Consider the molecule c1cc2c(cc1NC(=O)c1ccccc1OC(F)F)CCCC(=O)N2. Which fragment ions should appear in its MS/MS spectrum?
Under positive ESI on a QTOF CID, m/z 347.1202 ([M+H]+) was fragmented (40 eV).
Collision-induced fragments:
121.0290 (int. 999); 171.0260 (int. 434); 207.0939 (int. 222); 123.0245 (int. 179); 169.0768 (int. 155); 189.0830 (int. 155); 142.0659 (int. 151); 143.0731 (int. 83)
CCS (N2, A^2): 186.3
